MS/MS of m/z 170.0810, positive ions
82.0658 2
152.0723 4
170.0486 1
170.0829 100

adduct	[M+H]+
neutral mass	169.0739
candidate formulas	C6H13F2NS (+0.3 ppm), C8H11NO3 (-1.0 ppm)
formula	C8H11NO3
smiles	c1(C(C)C)nc(C(=O)O)c(C)o1
instrument	Orbitrap ID-X
collision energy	NCE 15%
